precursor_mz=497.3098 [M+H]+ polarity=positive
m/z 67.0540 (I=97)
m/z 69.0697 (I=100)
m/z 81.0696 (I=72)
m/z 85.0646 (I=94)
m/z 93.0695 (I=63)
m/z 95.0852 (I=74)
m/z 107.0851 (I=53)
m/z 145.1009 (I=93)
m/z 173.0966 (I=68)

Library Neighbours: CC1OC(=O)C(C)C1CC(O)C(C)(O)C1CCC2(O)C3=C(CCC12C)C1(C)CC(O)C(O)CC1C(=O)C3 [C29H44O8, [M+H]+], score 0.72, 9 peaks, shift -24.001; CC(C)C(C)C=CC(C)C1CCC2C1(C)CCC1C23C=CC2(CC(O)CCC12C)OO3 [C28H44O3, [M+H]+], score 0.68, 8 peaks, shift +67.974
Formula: C27H44O8
Fragments: 173.0966 C12H13O+, 145.1009 C11H13+, 95.0852 C7H11+, 93.0695 C7H9+, 85.0646 C5H9O+, 81.0696 C6H9+, 69.0697 C5H9+, 67.0540 C5H7+
Instrument: Orbitrap ID-X
Collision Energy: NCE 60
